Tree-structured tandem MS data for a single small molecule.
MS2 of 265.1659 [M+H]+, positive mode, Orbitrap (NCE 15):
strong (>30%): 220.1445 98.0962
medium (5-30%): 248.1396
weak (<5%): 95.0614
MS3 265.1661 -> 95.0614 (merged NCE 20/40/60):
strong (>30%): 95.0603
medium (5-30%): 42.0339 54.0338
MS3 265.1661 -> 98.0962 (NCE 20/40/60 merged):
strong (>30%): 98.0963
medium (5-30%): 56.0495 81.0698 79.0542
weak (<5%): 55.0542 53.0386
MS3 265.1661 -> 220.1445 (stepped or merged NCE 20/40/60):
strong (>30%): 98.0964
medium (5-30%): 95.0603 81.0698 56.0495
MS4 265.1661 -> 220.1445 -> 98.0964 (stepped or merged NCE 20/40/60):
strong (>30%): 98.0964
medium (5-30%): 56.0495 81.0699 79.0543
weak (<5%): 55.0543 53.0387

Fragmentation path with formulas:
C13H21N4O2+ -(C7H9N3O2)-> C6H12N+
C13H21N4O2+ -(CH3NO)-> C12H18N3O+ -(C6H6N2O)-> C6H12N+
1. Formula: C13H20N4O2
2. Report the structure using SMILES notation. Cn1cc(CC(=O)NC2(C(N)=O)CCCCC2)cn1
